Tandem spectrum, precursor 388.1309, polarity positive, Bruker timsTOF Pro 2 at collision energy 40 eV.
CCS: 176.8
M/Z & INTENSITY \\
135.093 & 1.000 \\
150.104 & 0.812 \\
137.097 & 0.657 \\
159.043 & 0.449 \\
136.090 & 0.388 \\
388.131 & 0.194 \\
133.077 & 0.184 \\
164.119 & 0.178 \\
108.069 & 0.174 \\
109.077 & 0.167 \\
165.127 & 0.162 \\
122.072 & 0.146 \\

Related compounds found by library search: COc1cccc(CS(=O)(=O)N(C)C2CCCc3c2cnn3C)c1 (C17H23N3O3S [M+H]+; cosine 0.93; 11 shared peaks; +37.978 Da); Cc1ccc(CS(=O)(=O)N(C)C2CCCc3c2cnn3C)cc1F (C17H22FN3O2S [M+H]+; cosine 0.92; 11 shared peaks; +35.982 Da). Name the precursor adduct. [M+H]+. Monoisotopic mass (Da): 387.1228. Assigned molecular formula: C17H20F3N3O2S. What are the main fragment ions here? 159.043 C8H6F3+, 108.069 C6H8N2+. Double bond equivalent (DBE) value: 8. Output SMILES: CN(C1CCCc2c1cnn2C)S(=O)(=O)Cc1cccc(C(F)(F)F)c1.
